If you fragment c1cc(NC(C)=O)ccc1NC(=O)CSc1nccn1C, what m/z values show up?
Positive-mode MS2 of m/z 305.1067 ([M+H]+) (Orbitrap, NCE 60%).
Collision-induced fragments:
Big peaks (> 30 %): 127.0323 [C5H7N2S+]. Mid-size peaks (5–30 %): 82.0522 [C4H6N2+] 83.0601 [C4H7N2+] 95.0601 113.0166 [C4H5N2S+] 121.0759 [C7H9N2+] 132.0680 [C8H8N2+] 149.0709 [C8H9N2O+] 155.0273 [C6H7N2OS+]. Small peaks (≤ 5 %): 71.9900 [C2H2NS+] 93.0445 100.0213.
